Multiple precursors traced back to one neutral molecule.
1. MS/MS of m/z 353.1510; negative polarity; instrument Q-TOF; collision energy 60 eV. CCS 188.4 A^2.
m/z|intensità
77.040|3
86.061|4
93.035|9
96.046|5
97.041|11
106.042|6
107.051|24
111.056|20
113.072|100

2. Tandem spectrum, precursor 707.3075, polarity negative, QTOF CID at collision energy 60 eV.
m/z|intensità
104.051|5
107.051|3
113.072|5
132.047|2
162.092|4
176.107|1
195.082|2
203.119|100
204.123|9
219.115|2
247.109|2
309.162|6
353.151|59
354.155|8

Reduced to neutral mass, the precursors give 354.1583 from 353.1510 as [M-H]-; 354.1574 from 707.3075 as [2M-H]-.
FORMULA: C20H22N2O4
FRAGMENTS: from the [2M-H]- precursor, 353.151 C20H21N2O4-; 309.162 C19H21N2O2-; 203.119 C12H15N2O-; 113.072 C5H9N2O-; 104.051 C7H6N-
SMILES: CC(C(=O)NCc1ccc(C(=O)O)cc1)N1CCOc2ccccc2C1
NAME: 4-{[2-(2,3,4,5-tetrahydro-1,4-benzoxazepin-4-yl)propanamido]methyl}benzoic acid
